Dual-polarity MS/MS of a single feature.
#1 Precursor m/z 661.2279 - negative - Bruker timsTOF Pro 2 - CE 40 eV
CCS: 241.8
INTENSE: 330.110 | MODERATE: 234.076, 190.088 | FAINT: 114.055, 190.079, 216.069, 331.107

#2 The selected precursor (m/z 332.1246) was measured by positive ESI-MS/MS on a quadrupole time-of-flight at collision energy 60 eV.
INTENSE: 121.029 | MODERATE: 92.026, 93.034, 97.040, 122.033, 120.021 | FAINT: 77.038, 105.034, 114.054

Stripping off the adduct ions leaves 331.1176 from 661.2279 as [2M-H]-; 331.1173 from 332.1246 as [M+H]+.
1. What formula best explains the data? C16H17N3O5
2. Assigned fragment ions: from the [2M-H]- precursor, 330.110 C16H16N3O5-, 234.076 C12H12NO4-, 190.088 C11H12NO2-, 114.055 C5H8NO2-
3. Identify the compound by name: 1-{2-[(5-methyl-1,2,4-oxadiazol-3-yl)methoxy]benzoyl}pyrrolidine-3-carboxylic acid
4. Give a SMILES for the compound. Cc1nc(COc2ccccc2C(=O)N2CCC(C(=O)O)C2)no1
